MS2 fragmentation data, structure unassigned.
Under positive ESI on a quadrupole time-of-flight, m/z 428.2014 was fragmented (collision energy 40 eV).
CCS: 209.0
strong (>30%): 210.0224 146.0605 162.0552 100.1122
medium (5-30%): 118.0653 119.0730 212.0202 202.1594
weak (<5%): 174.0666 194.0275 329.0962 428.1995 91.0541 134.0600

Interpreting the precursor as [M+H]+ gives M = 428.2014 - 1.0073, i.e. 427.1941 Da.
The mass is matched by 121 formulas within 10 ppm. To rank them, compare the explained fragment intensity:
C16H29N9OS2 +1.1 ppm, 100%
C21H23F2N7O +2.1 ppm, 100%
C23H29N3O3S +2.7 ppm, 100%
C19H29N3O8 -3.1 ppm, 100%
Coverage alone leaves C23H29N3O3S and C19H29N3O8 tied. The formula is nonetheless C23H29N3O3S (+2.7 ppm, RDBE 11).
With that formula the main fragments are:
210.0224 C9H8NO3S+, loss of C14H22N2
146.0605 C9H8NO+, loss of C14H22N2O2S
119.0730 C8H9N+, loss of C15H21N2O3S
118.0653 C8H8N+, loss of C15H22N2O3S
100.1122 C6H14N+, loss of C17H16N2O3S
Likely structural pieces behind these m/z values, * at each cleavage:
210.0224 *S(=O)(=O)c1ccc2c(c1)CCC(=O)N2
146.0605 *c1ccc2c(c1)CCC(=O)N2
119.0730 *NCC(*)c1ccccc1
118.0653 *NCC(*)c1ccccc1
Identified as N-[2-(4-methylpiperidin-1-yl)-2-phenylethyl]-2-oxo-1,2,3,4-tetrahydroquinoline-6-sulfonamide (C23H29N3O3S); SMILES: CC1CCN(C(CNS(=O)(=O)c2ccc3c(c2)CCC(=O)N3)c2ccccc2)CC1
